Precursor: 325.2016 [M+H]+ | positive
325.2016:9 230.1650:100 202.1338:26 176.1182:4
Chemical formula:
C19H24N4O
Composition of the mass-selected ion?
C19H25N4O+
For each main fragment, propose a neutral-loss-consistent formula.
230.1650 C14H20N3+; 202.1338 C12H16N3+; 176.1182 C10H14N3+
SMILES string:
c1cc(OCC2CCCN(c3cc(C4CCC4)ncn3)C2)ccn1
Instrument:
Orbitrap ID-X
Energy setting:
NCE 30%
